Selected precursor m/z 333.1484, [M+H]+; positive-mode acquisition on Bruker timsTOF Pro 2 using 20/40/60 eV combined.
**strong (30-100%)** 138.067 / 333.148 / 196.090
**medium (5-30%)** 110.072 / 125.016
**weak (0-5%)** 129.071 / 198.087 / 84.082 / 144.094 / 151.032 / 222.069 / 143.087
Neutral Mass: 332.1404
Precursor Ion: C17H22ClN4O+
Fragments: 196.090 C11H15ClN+; 129.071 C10H9+; 125.016 C7H6Cl+; 110.072 C5H8N3+
Diagnostic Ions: 125.016 = chlorobenzyl; 84.082 = tetrahydropyridinium (piperidine type)
Formula: C17H21ClN4O
Rdbe: 9
Groups: urea, benzene ring, piperidine, pyrazole, aryl chloride
Smiles: c1(Cl)cccc(C2CCN(C(=O)Nc3cc(C)n(C)n3)CC2)c1
